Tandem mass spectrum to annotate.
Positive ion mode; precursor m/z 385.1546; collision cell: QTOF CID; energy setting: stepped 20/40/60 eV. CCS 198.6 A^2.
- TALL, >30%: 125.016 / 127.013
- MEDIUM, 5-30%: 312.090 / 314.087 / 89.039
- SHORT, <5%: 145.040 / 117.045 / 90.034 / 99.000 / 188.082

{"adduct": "[M+H]+", "formula": "C19H21ClN6O", "name": "N-[(4-chlorophenyl)methyl]-N-[2-(dimethylamino)ethyl]-3-(1H-1,2,3,4-tetrazol-1-yl)benzamide", "smiles": "Clc1ccc(CN(CCN(C)C)C(=O)c2cccc(-n3cnnn3)c2)cc1"}
